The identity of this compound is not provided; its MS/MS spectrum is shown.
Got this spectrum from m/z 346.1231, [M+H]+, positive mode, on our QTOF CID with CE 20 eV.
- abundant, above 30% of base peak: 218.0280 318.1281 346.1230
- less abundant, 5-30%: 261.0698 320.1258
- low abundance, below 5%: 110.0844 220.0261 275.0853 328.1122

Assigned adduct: [M+H]+. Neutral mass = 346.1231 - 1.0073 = 345.1158 Da.
Formula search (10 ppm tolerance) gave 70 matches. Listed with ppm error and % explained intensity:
C10H19N9OS2 +1.2 ppm, 94%
C15H13F2N7O +2.5 ppm, 94%
C11H18F3N3O6 +3.1 ppm, 94%
C17H19N3O3S +3.2 ppm, 94%
Equally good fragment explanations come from C17H19N3O3S and C10H19N9OS2. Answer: C17H19N3O3S, with +3.2 ppm error and RDBE 10.
Can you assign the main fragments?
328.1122 C17H18N3O2S+, loss of water (H2O)
318.1281 C16H20N3O2S+, loss of carbon monoxide (CO)
261.0698 C13H13N2O2S+, loss of C4H7NO
218.0280 C11H8NO2S+, loss of C6H12N2O
Annotation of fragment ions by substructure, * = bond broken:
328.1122 *C(=O)c1cccc(-c2nc(CN3CCNC(=O)C3(C)C)cs2)c1
318.1281 *NCCN(Cc1csc(-c2cccc(C(=O)O)c2)n1)C(*)(C)C
261.0698 *CCN(*)Cc1csc(-c2cccc(C(=O)O)c2)n1
218.0280 *Cc1csc(-c2cccc(C(=O)O)c2)n1
The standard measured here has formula C17H19N3O3S and structure CC1(C)C(=O)NCCN1Cc1csc(-c2cccc(C(=O)O)c2)n1.
